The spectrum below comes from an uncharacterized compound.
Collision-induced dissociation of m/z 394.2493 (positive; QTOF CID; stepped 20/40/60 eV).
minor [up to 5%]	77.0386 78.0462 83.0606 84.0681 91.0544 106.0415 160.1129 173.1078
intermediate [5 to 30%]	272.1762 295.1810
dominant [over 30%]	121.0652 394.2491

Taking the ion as [M+H]+, the neutral mass is 394.2493 - 1.0073 = 393.2420 Da.
Neutral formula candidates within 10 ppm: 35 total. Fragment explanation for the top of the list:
C24H31N3O2 +1.0 ppm, 100%
C19H32ClN7 +3.2 ppm, 100%
C22H36NO3P -3.2 ppm, 96%
C17H28FN9O +4.9 ppm, 100%
The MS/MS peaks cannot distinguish C24H31N3O2 from C19H32ClN7. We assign C24H31N3O2 (+1.0 ppm error, RDBE 11).
Main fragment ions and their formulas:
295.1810 C19H23N2O+, loss of C5H9NO
272.1762 C16H22N3O+, loss of C8H10O
160.1129 C11H14N+, loss of C13H18N2O2
121.0652 C8H9O+, loss of C16H23N3O; methoxybenzyl
91.0544 C7H7+, loss of C17H25N3O2; benzyl/tropylium
84.0681 C4H8N2+, loss of C20H24NO2
77.0386 C6H5+, loss of C18H27N3O2; phenyl
Structural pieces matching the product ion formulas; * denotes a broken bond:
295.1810 *C(c1ccccc1)N1CCN(Cc2ccc(OC)cc2)CC1
272.1762 *N1CCN(C(C(=O)N2CCCC2)c2ccccc2)CC1
121.0652 *Cc1ccc(OC)cc1
84.0681 *N1CCN(*)CC1
What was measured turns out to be COc1ccc(CN2CCN(C(C(=O)N3CCCC3)c3ccccc3)CC2)cc1, i.e. C24H31N3O2.
The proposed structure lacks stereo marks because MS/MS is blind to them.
